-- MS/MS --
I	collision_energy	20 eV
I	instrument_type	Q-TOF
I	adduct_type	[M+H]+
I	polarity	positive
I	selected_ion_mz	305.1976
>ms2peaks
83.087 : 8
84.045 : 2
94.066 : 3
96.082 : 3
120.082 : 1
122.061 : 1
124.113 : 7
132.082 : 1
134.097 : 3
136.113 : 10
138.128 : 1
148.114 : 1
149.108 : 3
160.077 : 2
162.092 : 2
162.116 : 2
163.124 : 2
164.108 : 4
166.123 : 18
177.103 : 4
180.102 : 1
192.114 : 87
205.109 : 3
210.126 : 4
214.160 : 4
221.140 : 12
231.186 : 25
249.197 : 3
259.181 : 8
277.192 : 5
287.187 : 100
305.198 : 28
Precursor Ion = C16H25N4O2+
Fragments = 287.187 C16H23N4O+, 221.140 C11H17N4O+, 192.114 C10H14N3O+
Neutral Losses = H2O (water) to 287.187
Formula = C16H24N4O2
Name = 5-[1-(cyclopentylmethyl)-5-methyl-1H-1,2,3-triazole-4-carbonyl]-5-azaspiro[2.4]heptan-7-ol
Smiles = Cc1c(C(=O)N2CC(O)C3(CC3)C2)nnn1CC1CCCC1
